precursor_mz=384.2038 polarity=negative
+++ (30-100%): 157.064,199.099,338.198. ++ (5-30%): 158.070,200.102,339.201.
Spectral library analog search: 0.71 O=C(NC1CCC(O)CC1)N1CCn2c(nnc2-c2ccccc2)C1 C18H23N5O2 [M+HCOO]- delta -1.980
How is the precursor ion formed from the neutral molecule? [M+HCOO]-
Assigned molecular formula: C19H25N5O
Propose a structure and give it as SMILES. CC1(CNC(=O)N2CCn3c(nnc3-c3ccccc3)C2)CCCC1
Which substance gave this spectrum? N-[(1-methylcyclopentyl)methyl]-3-phenyl-5H,6H,7H,8H-[1,2,4]triazolo[4,3-a]pyrazine-7-carboxamide
Instrument: Bruker timsTOF Pro 2
CE: 20/40/60 eV combined
CCS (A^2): 197.3
